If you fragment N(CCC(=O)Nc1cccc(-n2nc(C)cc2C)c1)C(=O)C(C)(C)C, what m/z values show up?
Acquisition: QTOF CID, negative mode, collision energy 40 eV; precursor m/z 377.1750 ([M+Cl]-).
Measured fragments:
100.0769 30
186.1040 999
240.1153 177
341.1993 174
